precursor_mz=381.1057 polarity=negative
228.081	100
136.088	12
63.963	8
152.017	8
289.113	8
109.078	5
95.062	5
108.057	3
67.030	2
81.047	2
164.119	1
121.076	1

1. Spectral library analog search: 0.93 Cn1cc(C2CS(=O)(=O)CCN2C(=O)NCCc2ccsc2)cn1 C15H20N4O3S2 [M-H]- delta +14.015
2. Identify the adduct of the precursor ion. [M-H]-
3. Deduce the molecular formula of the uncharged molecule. C16H22N4O3S2
4. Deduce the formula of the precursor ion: C16H21N4O3S2-
5. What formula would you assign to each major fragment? 289.113 C14H17N4OS-; 228.081 C9H14N3O2S-; 152.017 C7H6NOS-; 136.088 C7H10N3-; 63.963 O2S-
6. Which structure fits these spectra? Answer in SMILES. CCn1cc(C2CS(=O)(=O)CCN2C(=O)NCCc2ccsc2)cn1
7. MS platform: Bruker timsTOF Pro 2
8. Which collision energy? stepped 20/40/60 eV
9. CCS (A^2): 187.0
